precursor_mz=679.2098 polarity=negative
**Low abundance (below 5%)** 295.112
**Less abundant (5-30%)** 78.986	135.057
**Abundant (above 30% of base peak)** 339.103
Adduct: [2M-H]-
Formula: C15H20N2O5S
Groups: carboxylic acid; amide; sulfone; pyridine
Smiles: C1CCCC(S(C)(=O)=O)C1N(C)C(=O)c1ccc(C(=O)O)nc1
Instrument: Bruker timsTOF Pro 2
Collision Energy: stepped 20/40/60 eV
Ccs: 240.7
